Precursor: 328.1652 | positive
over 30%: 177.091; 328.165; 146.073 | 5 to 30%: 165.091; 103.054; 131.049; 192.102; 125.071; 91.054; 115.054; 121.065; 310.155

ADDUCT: [M+H]+
FORMULA: C18H21N3O3
PRECURSOR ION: C18H22N3O3+
DIAGNOSTIC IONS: 121.065 = methoxybenzyl, 91.054 = benzyl/tropylium
SMILES: COc1cc2c(cc1OC)CN(C(=O)c1nc(C)cc(C)n1)CC2
INSTRUMENT: Orbitrap ID-X, MSn scans merged into one pseudo-MS2
COLLISION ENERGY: stepped or merged NCE 20/30/40/60
